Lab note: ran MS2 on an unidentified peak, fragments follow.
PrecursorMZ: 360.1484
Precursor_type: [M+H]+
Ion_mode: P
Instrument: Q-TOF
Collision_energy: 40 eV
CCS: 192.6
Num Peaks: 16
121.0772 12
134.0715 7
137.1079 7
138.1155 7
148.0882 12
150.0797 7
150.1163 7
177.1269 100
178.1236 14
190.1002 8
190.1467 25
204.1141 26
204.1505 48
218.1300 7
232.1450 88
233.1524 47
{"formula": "C19H22ClN3O2", "name": "2-(2-chlorophenoxy)-N-[6-(piperidin-1-yl)pyridin-3-yl]propanamide", "smiles": "CC(Oc1ccccc1Cl)C(=O)Nc1ccc(N2CCCCC2)nc1"}
